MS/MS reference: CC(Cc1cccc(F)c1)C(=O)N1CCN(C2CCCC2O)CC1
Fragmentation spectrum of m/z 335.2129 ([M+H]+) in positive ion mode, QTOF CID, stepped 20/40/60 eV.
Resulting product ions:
83.029/0.04
87.092/0.07 C4H11N2+
109.045/1.00 C7H6F+
128.107/0.03 C7H14NO+
137.077/0.09 C9H10F+
153.139/0.07 C9H17N2+
169.134/0.03 C9H17N2O+
171.150/0.31 C9H19N2O+
208.114/0.03 C12H15FNO+
234.129/0.05 C14H17FNO+
292.171/0.05 C17H23FNO2+
335.213/0.89 C19H28FN2O2+
CCS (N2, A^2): 175.6
